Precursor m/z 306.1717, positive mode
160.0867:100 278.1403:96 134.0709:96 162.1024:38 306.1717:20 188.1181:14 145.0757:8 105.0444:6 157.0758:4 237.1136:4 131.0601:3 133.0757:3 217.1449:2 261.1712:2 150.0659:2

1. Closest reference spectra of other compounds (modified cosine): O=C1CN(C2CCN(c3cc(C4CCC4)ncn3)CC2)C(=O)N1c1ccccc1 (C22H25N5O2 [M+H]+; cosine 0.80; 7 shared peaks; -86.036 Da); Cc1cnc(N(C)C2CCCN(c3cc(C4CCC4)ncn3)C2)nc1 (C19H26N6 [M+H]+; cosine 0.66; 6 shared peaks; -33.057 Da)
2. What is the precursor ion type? [M+H]+
3. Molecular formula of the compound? C18H19N5
4. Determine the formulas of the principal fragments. 278.1403 C16H16N5+; 160.0867 C9H10N3+; 134.0709 C7H8N3+
5. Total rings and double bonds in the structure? 12
6. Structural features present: benzene ring, imidazole, pyrimidine
7. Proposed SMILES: c1ccc2c(c1)ncn2C1CN(c2cc(C3CCC3)ncn2)C1
8. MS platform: Orbitrap ID-X
9. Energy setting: NCE 45%
